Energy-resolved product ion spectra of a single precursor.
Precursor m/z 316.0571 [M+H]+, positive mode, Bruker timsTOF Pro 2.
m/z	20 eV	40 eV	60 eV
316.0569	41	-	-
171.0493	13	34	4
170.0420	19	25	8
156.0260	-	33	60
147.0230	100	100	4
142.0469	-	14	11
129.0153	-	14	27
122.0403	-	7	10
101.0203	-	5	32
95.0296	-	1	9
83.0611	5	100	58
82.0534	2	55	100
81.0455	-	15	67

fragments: 170.0420 C8H6F2NO+, 156.0260 C7H4F2NO+, 142.0469 C7H6F2N+, 129.0153 C6H3F2O+, 101.0203 C5H3F2+, 83.0611 C4H7N2+, 82.0534 C4H6N2+
formula: C12H11F2N3O3S
smiles: C1COc2cc(F)c(F)cc2N1S(=O)(=O)c1cn[nH]c1C
